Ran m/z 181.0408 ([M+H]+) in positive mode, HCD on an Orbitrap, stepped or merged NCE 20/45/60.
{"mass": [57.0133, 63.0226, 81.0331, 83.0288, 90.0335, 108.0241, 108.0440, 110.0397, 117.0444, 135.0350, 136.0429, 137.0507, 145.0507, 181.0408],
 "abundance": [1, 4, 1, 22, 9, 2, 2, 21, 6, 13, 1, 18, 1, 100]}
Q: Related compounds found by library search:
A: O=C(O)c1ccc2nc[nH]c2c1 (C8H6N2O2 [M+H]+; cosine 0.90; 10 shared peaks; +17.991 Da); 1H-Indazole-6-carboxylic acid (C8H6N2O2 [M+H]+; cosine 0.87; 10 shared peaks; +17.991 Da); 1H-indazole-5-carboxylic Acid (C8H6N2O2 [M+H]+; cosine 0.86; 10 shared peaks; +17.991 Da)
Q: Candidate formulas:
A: C8H5FN2O2 (+0.1 ppm), C9H9O2P (-2.7 ppm), C10H9ClO (-3.7 ppm)
Q: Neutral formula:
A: C8H5FN2O2
Q: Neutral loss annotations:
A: CO2 (carbon dioxide) to 137.0507, CH2O2 (formic acid (or H2O + CO)) to 135.0350
Q: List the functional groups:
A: carboxylic acid, benzene ring, imidazole, aryl fluoride
Q: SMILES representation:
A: OC(=O)c1cc2nc[nH]c2cc1F
